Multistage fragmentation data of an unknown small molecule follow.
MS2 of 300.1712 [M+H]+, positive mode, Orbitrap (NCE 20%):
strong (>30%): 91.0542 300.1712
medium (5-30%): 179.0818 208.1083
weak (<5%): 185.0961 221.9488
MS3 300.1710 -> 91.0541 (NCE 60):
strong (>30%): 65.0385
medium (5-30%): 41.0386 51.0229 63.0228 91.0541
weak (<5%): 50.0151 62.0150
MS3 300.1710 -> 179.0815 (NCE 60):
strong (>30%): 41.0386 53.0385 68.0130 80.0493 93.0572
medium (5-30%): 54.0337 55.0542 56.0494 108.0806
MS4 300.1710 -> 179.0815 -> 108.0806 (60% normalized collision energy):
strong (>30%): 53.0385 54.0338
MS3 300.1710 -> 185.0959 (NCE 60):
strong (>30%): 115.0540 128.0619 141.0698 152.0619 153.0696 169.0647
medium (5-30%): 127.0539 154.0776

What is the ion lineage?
C17H22N3O2+ -(C10H15N3O2)-> C7H7+
C17H22N3O2+ -(C8H11N)-> C9H11N2O2+
What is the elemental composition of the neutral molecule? C17H21N3O2. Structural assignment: Cn1c(=O)cc(N2CCCCC2)n(Cc2ccccc2)c1=O. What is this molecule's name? 1-benzyl-3-methyl-6-piperidin-1-ylpyrimidine-2,4-dione.
